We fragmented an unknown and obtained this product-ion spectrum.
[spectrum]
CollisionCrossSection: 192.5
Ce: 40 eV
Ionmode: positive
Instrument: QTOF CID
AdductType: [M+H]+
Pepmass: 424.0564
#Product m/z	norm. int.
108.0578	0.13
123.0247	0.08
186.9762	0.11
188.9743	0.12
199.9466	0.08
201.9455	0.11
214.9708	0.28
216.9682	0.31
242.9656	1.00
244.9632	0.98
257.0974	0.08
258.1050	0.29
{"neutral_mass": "423.0481", "formula": "C19H19BrFNO4", "rdbe": "10", "smiles": "COc1cc(C(=O)N2CCOC(c3ccc(F)cc3)C2)cc(OC)c1Br", "name": "4-(4-bromo-3,5-dimethoxybenzoyl)-2-(4-fluorophenyl)morpholine"}
